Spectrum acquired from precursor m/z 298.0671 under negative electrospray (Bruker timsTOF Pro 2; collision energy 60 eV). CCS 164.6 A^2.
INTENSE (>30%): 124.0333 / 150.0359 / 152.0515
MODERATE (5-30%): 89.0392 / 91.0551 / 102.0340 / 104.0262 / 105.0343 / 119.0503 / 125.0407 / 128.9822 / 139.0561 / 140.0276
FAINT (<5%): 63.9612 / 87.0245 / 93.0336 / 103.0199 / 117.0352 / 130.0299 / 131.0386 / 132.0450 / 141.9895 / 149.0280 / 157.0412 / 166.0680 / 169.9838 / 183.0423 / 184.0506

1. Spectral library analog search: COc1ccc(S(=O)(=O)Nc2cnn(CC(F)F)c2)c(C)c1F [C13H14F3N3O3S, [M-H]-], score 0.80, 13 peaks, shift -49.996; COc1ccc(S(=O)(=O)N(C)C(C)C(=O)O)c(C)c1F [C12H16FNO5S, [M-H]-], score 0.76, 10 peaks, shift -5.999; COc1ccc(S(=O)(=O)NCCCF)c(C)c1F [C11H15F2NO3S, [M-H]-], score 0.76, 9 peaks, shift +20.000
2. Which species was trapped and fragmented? [M-H]-
3. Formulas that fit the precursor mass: C20H10FNO (-0.9 ppm), C12H14FN3O3S (+1.3 ppm), C12H17ClF3NS (+7.2 ppm); 48 CHNOPSFCl formulas within 10 ppm
4. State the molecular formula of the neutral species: C12H14FN3O3S
5. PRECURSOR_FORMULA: C12H13FN3O3S-
6. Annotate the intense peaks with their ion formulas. 125.0407 C7H6FO-; 119.0503 C8H7O-; 91.0551 C7H7-
7. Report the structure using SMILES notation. COc1ccc(S(=O)(=O)Nc2c[nH]nc2C)c(C)c1F
